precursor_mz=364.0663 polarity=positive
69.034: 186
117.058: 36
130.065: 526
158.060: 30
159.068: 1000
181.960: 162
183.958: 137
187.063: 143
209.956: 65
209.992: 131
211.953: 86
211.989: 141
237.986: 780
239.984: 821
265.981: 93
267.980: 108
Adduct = [M+H]+
Formula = C16H18BrN3O2
Rdbe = 9
Smiles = c1ccc(N2CCC(c3nc(C(C)(C)C)no3)C2=O)c(Br)c1
Instrument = Bruker timsTOF Pro 2
Collision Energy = 40 eV
Ccs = 175.1
